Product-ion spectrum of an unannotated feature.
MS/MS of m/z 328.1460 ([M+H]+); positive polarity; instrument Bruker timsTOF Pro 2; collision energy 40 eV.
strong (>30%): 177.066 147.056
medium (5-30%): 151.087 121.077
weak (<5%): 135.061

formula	C18H18FN3O2
smiles	O=C(Nc1cnc2c(c1)COCC2)NC1CCc2cc(F)ccc21
